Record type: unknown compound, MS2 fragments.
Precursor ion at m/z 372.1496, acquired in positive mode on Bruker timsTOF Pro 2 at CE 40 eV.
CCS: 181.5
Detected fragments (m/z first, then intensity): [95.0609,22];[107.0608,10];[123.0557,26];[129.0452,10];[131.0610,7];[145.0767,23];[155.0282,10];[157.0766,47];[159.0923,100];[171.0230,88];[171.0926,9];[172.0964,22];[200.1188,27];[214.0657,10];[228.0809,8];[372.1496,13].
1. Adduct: [M+H]+
2. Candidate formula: C18H21N5O2S
3. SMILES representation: C(#N)c1ccccc1N1CCCN(S(=O)(=O)c2cnc3n2CCC3)CC1
